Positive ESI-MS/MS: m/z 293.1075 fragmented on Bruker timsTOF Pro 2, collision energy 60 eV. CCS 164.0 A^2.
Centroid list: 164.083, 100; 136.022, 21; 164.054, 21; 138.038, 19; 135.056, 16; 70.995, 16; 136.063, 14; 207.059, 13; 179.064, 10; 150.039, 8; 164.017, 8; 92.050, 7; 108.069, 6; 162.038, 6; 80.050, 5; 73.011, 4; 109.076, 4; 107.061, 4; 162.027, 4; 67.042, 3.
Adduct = [M+H]+
Formula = C13H16N4O2S
Smiles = CNC(=O)c1sc(-c2c(C)c(C)nn(C)c2=O)nc1C
Name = N,4-dimethyl-2-(2,5,6-trimethyl-3-oxo-2,3-dihydropyridazin-4-yl)-1,3-thiazole-5-carboxamide
